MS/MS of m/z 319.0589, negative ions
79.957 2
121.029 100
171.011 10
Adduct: [M+Cl]-
Formula: C13H16O7
Name: Helicide
Smiles: O=Cc1ccc(OC2OC(CO)C(O)C(O)C2O)cc1
Instrument: Orbitrap ID-X
Collision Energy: NCE 60%
